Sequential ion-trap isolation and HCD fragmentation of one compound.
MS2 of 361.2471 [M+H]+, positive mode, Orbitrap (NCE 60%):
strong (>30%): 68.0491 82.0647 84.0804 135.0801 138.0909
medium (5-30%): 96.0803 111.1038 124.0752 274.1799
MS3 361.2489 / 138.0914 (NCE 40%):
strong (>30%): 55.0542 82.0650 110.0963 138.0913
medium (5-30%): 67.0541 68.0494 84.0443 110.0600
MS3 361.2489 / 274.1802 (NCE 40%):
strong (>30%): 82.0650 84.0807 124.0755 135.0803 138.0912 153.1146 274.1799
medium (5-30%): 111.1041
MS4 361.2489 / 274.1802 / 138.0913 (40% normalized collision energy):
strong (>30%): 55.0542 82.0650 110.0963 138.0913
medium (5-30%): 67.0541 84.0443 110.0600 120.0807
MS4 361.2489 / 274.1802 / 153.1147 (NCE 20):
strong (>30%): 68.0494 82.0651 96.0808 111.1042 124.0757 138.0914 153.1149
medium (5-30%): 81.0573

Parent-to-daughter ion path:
C21H33N2O3+, minus C13H21NO2 gives C8H12NO+
C21H33N2O3+, minus C4H9NO gives C17H24NO2+, minus C9H12O gives C8H12NO+
C21H33N2O3+, minus C4H9NO gives C17H24NO2+, minus C8H9O gives C9H15NO+
1. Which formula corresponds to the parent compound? C21H32N2O3
2. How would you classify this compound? Piperidines / N-acylpiperidines
3. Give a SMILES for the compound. Cc1cc(C)cc(OCC(=O)N2CCCCC2CCN2CCOCC2)c1
